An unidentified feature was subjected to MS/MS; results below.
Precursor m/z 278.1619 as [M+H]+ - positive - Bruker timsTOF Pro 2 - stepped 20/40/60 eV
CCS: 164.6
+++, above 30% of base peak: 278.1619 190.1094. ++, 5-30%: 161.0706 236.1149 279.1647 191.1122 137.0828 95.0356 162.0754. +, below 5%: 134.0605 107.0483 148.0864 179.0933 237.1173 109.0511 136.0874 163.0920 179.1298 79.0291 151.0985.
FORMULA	C13H19N5O2
SMILES	CCCc1cc(N(CCC)CC(=O)O)n2ncnc2n1
